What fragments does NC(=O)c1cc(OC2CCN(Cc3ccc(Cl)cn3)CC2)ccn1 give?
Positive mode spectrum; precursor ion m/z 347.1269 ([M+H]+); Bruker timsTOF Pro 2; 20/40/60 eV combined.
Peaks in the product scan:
* 82.066;3 C5H8N+
* 83.073;3 C5H9N+
* 90.034;5 C6H4N+
* 94.029;2 C5H4NO+
* 99.000;4
* 126.011;40 C6H5ClN+
* 146.060;3 C9H8NO+
* 155.038;20 C7H8ClN2+
* 181.054;3 C9H10ClN2+
* 209.085;100 C11H14ClN2+
* 234.124;3 C12H16N3O2+
* 347.127;5 C17H20ClN4O2+
